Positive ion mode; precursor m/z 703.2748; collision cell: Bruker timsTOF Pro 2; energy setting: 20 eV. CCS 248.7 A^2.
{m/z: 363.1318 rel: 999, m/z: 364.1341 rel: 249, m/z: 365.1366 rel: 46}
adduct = [2M+Na]+
formula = C19H20N2O4
precursor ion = C38H40N4NaO8+
fragments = 363.1318 C19H20N2NaO4+
rdbe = 11
